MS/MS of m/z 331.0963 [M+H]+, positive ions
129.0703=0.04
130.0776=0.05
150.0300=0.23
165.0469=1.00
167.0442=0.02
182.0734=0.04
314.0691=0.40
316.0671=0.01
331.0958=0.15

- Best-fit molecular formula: C16H15ClN4O2
- Which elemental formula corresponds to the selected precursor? C16H16ClN4O2+
- For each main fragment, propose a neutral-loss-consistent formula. 314.0691 C16H13ClN3O2+, 182.0734 C10H13ClN+, 165.0469 C10H10Cl+, 150.0300 C6H4N3O2+, 130.0776 C10H10+, 129.0703 C10H9+
- Substructure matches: amide, benzene ring, aryl chloride
- Write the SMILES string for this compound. NC(=O)c1nccnc1C(=O)NCC1(c2ccccc2Cl)CC1
- Instrument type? Bruker timsTOF Pro 2
- CE: 20 eV
- CCS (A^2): 171.6
